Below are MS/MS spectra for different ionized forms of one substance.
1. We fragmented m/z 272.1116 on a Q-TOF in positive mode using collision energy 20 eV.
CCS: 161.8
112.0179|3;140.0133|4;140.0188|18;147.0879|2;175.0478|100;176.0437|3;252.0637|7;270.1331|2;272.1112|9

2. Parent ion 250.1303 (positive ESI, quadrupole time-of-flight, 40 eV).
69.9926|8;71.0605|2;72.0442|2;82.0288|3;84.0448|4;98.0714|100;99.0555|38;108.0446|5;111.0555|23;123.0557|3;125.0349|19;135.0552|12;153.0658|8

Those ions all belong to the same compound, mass 249.1224 from 272.1116 as [M+Na]+; 249.1230 from 250.1303 as [M+H]+.
{"formula": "C11H15N5O2", "fragments": "from the [M+Na]+ precursor, 175.0478 C7H8N2NaO2+", "name": "3-(3,5-dimethyl-1H-1,2,4-triazol-1-yl)-N-(5-methyl-1,2-oxazol-3-yl)propanamide", "smiles": "Cc1nc(C)n(CCC(=O)Nc2cc(C)on2)n1"}
